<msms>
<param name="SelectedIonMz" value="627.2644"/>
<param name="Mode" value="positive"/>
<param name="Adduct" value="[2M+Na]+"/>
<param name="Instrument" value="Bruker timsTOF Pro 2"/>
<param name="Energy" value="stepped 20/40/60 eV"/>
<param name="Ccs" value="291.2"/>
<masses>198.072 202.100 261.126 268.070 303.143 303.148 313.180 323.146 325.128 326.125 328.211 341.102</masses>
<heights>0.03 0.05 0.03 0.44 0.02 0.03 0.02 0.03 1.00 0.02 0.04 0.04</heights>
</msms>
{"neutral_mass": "302.1379", "formula": "C15H18N4O3", "smiles": "CN1Cc2c(NCC(=O)NC(=O)NC3CC3)cccc2C1=O"}
